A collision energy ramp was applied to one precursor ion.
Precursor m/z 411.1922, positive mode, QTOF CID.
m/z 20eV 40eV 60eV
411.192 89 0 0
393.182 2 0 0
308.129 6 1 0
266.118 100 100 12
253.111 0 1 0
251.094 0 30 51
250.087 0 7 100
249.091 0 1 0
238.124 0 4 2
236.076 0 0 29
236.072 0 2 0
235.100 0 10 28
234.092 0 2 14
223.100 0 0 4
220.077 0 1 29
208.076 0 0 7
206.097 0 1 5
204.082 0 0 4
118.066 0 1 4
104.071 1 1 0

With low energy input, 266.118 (C17H16NO2+) is the prominent product ion; with high energy input, 250.087 (C16H12NO2+) is.
1. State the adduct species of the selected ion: [M+H]+
2. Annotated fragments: 266.118 C17H16NO2+; 250.087 C16H12NO2+; 234.092 C16H12NO+; 220.077 C15H10NO+
3. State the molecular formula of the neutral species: C23H26N2O5
4. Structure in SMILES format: COc1ccc(-c2[nH]c3ccccc3c2CCC(=O)NC2COCC2O)c(OC)c1
